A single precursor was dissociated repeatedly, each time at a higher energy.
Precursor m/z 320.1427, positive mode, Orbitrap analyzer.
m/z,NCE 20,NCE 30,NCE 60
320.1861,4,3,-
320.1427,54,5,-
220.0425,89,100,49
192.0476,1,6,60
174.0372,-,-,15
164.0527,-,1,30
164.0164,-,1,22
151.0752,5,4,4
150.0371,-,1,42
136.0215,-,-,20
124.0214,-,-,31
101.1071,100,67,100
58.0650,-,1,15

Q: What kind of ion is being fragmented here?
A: [M+H]+
Q: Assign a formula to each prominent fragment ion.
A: 220.0425 C11H10NO2S+; 192.0476 C10H10NOS+; 174.0372 C10H8NS+; 164.0527 C9H10NS+; 164.0164 C8H6NOS+; 150.0371 C8H8NS+; 136.0215 C7H6NS+; 124.0214 C6H6NS+
Q: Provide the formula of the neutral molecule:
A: C16H21N3O2S
Q: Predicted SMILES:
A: CN1CCN(C(=O)CC2CSc3ccccc3NC2=O)CC1
Q: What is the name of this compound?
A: 3-[2-(4-methyl-1-piperazinyl)-2-oxoethyl]-2,3-dihydro-1,5-benzothiazepin-4(5H)-one
